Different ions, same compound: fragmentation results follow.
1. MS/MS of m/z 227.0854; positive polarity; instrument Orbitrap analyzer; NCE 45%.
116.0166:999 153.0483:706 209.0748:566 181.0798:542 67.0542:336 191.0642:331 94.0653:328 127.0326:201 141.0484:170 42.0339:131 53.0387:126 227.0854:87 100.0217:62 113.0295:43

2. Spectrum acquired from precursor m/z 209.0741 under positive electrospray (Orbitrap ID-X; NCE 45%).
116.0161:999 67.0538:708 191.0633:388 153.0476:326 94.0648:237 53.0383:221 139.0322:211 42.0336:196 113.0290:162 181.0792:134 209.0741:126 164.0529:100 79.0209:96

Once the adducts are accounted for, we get 226.0781 from 227.0854 as [M+H]+; 226.0774 from 209.0741 as [M+H-H2O]+.
Q: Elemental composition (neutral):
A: C10H14N2O2S
Q: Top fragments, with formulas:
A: from the [M+H]+ precursor, 209.0748 C10H13N2OS+; 191.0642 C10H11N2S+; 181.0798 C9H13N2S+; 153.0483 C7H9N2S+; 67.0542 C5H7+
Q: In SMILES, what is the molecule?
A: Cc1csc(N2CCCC(C(=O)O)C2)n1
